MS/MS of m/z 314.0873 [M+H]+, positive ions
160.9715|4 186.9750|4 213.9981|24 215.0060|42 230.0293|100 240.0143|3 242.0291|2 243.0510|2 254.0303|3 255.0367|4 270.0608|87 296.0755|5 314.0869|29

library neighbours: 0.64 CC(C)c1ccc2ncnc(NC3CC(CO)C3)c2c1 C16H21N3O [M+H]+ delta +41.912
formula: C13H20BrN3O
fragments: 296.0755 C13H19BrN3+, 270.0608 C11H17BrN3+, 240.0143 C9H11BrN3+, 230.0293 C8H13BrN3+, 213.9981 C7H9BrN3+
groups: alcohol; pyrimidine; aryl bromide
smiles: Cc1nc(C(C)C)nc(NCC2CC(O)C2)c1Br
instrument: Bruker timsTOF Pro 2
collision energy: 40 eV
